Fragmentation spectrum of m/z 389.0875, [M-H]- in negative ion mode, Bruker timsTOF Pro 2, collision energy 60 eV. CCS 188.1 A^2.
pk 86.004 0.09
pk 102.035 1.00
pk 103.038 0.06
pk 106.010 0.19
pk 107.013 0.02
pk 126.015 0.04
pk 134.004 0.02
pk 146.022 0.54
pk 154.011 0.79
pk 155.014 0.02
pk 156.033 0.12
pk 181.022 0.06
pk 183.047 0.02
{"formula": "C18H13F3N4O3", "smiles": "Cn1nc(C(=O)NCC(=O)Nc2ccc(F)c(F)c2F)c2ccccc2c1=O", "name": "2-[(3-methyl-4-oxo-3,4-dihydrophthalazin-1-yl)formamido]-N-(2,3,4-trifluorophenyl)acetamide"}
